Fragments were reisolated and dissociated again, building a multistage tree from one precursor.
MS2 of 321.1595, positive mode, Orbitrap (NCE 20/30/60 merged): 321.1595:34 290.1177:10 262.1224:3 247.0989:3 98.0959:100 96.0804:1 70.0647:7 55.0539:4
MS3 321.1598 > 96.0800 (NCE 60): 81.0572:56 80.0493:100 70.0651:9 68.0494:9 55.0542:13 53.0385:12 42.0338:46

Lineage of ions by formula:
C20H21N2O2+ -(C14H11NO2)-> C6H10N+
Adduct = [M+H]+
Formula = C20H20N2O2
Smiles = O=C(CN1CCCCC1)Nc1cccc2c1C(=O)c1ccccc1-2
